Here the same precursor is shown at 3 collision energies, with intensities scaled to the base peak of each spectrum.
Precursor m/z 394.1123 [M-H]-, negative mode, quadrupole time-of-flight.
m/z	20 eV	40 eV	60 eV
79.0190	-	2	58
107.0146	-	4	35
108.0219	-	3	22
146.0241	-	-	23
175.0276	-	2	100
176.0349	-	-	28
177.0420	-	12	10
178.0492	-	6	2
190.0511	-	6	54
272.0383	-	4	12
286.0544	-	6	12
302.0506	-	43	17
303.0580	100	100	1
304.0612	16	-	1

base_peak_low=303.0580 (C15H13NO4S-); base_peak_high=175.0276 (C9H5NO3-)
Fragments	303.0580 C15H13NO4S-, 302.0506 C15H12NO4S-, 286.0544 C15H12NO3S-, 272.0383 C14H10NO3S-, 190.0511 C10H8NO3-, 177.0420 C9H7NO3-, 175.0276 C9H5NO3-, 146.0241 C8H4NO2-
Formula	C22H21NO4S
Smiles	O=C(c1cc(OCc2ccccc2)ccc1O)N1CCOC(c2ccsc2)C1
Name	4-(benzyloxy)-2-[2-(thiophen-3-yl)morpholine-4-carbonyl]phenol
